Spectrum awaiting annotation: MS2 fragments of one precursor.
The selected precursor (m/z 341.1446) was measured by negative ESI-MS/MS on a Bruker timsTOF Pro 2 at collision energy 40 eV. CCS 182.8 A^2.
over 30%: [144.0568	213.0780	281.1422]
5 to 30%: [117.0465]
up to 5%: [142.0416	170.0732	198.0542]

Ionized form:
[M-H]-
Molecular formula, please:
C18H22N4OS
Structure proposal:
Nc1c(C(=O)N2CCSC3(CCCCC3)C2)nnc2ccccc12
